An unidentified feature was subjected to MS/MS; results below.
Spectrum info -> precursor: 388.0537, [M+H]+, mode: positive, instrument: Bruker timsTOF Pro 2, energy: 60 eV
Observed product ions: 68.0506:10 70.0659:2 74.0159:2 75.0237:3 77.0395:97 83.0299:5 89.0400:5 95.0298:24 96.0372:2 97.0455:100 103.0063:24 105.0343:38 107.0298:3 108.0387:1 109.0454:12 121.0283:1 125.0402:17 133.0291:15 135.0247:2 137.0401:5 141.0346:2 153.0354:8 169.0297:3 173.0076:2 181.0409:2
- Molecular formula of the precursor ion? C15H16ClFN3O4S+
- Identify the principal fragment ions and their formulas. 103.0063 C3H4ClN2+; 97.0455 C6H6F+; 95.0298 C6H4F+
- How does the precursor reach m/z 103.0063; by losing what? C12H12FNO4S
- Diagnostic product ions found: 109.0454 = fluorobenzyl, 70.0659 = pyrrolinium (proline/pyrrolidine immonium)
- From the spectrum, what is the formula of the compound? C15H15ClFN3O4S
- What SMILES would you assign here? c1(F)c(C(=O)O)cc(C)cc1S(=O)(=O)N1CCC(n2cc(Cl)cn2)C1
